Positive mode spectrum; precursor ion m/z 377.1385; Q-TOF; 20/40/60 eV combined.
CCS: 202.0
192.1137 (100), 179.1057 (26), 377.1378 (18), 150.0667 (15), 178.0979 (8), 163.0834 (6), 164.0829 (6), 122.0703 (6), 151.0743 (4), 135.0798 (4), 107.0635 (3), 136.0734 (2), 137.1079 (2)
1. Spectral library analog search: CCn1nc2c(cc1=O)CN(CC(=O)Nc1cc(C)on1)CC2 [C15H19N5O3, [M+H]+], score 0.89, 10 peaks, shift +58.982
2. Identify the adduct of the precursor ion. [M+H]+
3. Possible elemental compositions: C14H22FN4O5P (+0.1 ppm), C12H24F3N4O2PS (+0.7 ppm), C18H21ClN4O3 (+2.7 ppm), C17H25ClO7 (+6.2 ppm), C12H20N6O8 (-8.1 ppm); 128 CHNOPSFCl formulas within 10 ppm
4. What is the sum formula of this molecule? C18H21ClN4O3
5. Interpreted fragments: 192.1137 C10H14N3O+; 178.0979 C9H12N3O+; 150.0667 C7H8N3O+; 122.0703 C6H8N3+
6. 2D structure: CCn1nc2c(cc1=O)CN(CC(=O)Nc1cc(Cl)ccc1OC)CC2
